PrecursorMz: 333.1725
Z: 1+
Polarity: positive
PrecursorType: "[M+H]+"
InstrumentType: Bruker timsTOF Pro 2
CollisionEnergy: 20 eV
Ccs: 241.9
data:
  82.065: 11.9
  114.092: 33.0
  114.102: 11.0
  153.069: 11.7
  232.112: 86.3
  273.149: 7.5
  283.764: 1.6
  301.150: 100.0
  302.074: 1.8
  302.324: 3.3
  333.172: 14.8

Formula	C17H21FN4O2
Smiles	C(=O)(N1CCC(n2cncn2)CC1)C(C)(OC)c1ccccc1F
